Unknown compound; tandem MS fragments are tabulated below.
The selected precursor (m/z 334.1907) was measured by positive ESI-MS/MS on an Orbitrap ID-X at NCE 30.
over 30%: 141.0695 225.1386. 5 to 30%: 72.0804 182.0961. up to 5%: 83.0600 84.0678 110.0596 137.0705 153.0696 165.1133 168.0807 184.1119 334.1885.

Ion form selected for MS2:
[M+H]+
Anyone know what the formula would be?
C21H23N3O
Putative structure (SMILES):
CC(=NN1CCN(Cc2cccc3ccccc23)CC1)c1ccco1
